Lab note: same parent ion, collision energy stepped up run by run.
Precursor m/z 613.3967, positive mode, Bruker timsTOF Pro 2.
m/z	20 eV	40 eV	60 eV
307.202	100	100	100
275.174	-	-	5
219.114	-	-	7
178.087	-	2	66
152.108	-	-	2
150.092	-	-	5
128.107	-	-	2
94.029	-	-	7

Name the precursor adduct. [2M+H]+. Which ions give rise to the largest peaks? 307.202 C17H27N2O3+; 178.087 C10H12NO2+. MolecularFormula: C17H26N2O3. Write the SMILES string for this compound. c1c(C(=O)N2CCC(COC)CC2)cc(O)nc1CC(C)C. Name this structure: 4-[4-(methoxymethyl)piperidine-1-carbonyl]-6-(2-methylpropyl)pyridin-2-ol.
